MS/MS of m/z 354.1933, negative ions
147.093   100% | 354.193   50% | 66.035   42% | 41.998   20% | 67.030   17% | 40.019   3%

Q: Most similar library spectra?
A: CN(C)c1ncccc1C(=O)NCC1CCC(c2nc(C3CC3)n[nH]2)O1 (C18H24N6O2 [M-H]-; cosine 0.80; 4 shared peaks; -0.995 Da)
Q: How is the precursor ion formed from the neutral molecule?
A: [M-H]-
Q: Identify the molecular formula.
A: C19H25N5O2
Q: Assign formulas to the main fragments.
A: 147.093 C9H11N2-; 66.035 C4H4N-; 41.998 CNO-
Q: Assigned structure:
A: Cc1nc(C2CC2)nc(C)c1C(=O)NC1CC(Cn2cccn2)CC1O
Q: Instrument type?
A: Orbitrap ID-X, MSn scans merged into one pseudo-MS2
Q: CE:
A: merged NCE 20/40/45/60
